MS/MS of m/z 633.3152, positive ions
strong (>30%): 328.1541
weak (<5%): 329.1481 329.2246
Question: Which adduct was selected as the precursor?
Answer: [2M+Na]+
Question: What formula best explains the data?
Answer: C17H23NO4
Question: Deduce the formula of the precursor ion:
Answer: C34H46N2NaO8+
Question: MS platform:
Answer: Bruker timsTOF Pro 2
Question: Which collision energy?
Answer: 20/40/60 eV combined
Question: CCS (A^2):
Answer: 291.4
